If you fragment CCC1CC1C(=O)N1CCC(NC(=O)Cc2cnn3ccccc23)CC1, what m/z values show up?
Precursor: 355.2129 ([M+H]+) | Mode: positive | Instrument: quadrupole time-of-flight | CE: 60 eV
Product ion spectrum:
78.0345 ... 5 = C5H4N+ / 84.0813 ... 8 = C5H10N+
104.0499 ... 24 = C7H6N+ / 131.0612 ... 100 = C8H7N2+
133.0768 ... 5 = C8H9N2+ / 159.0557 ... 4 = C9H7N2O+
176.0820 ... 3 = C9H10N3O+
CCS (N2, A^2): 181.3
